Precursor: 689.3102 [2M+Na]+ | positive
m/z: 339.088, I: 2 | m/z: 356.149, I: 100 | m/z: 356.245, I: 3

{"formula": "C16H20FN5O2", "fragments": "356.149 C16H20FN5NaO2+", "rdbe": "9", "smiles": "CCCN1CCN(C(=O)Cn2ncn(C)c2=O)c2cc(F)ccc21", "instrument": "Bruker timsTOF Pro 2", "collision_energy": "40 eV", "ccs": "242.8"}
